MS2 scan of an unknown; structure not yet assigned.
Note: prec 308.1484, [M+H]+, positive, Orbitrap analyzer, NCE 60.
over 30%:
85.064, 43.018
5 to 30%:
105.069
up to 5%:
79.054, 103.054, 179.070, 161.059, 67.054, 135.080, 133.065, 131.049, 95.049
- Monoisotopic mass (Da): 307.1420
- Identify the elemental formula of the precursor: C16H22NO5+
- MS2 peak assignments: 105.069 C8H9+; 85.064 C5H9O+; 43.018 C2H3O+
- Which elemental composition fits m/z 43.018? C2H3O+
- Identify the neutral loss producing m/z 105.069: C8H13NO5
- What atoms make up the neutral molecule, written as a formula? C16H21NO5
- Hydrogen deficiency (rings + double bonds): 7
- Present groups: carboxylic acid, amide, methoxy, benzene ring
- Deduced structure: COc1cc(C(=O)O)ccc1CCNC(=O)C1(C)CCCO1
- Compound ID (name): 3-methoxy-4-{2-[(2-methyloxolan-2-yl)formamido]ethyl}benzoic acid
